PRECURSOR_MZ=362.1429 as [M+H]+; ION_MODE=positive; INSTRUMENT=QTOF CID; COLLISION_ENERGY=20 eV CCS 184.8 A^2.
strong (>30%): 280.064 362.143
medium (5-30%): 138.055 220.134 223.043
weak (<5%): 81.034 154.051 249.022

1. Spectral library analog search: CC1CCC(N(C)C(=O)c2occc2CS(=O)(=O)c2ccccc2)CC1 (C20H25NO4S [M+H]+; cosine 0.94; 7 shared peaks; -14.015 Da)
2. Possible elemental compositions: C19H23NO4S (+2.3 ppm), C11H19N7O7 (+2.8 ppm), C11H27N3O6S2 (+4.1 ppm), C12H20FN7O3S (+6.6 ppm), C16H19N5O5 (-8.3 ppm); 79 CHNOPSFCl formulas within 10 ppm
3. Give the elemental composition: C19H23NO4S
4. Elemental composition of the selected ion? C19H24NO4S+
5. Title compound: 3-[(benzenesulfonyl)methyl]-N-cyclohexyl-N-methylfuran-2-carboxamide
6. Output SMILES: CN(C(=O)c1occc1CS(=O)(=O)c1ccccc1)C1CCCCC1
